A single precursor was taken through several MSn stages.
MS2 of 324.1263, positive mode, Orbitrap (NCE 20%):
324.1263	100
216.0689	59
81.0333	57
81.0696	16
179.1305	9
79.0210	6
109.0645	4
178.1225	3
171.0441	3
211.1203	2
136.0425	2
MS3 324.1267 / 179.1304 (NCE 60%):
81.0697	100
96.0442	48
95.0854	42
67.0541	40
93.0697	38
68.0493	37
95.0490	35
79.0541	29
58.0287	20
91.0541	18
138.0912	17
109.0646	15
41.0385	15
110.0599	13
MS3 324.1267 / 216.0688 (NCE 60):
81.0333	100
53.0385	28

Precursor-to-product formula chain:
C16H22NO4S+, minus C5H5O3S gives C11H17NO+
C16H22NO4S+, minus C7H8O gives C9H14NO3S+
What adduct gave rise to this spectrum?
[M+H]+
Formula:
C16H21NO4S
Best-matching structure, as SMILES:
O=C(C1CC=CCC1)N1CCC(S(=O)(=O)Cc2ccco2)C1
